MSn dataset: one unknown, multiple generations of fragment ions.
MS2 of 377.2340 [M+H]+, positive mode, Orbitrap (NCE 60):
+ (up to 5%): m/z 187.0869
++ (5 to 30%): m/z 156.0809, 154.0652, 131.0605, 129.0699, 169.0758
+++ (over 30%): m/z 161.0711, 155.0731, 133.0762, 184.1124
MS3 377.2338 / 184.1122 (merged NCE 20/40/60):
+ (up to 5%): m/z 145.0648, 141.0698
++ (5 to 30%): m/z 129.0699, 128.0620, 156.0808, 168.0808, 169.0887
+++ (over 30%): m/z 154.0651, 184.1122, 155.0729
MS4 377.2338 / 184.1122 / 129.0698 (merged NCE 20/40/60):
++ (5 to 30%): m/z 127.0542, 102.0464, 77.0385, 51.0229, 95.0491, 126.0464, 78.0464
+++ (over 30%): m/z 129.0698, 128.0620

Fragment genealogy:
C23H29N4O+, minus C10H15N3O gives C13H14N+, minus C3H5N gives C10H9+
- Elemental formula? C23H28N4O
- SMILES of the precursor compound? CCc1cccc2c(C3CCN(c4ncccc4C(=O)N(C)C)CC3)c[nH]c12
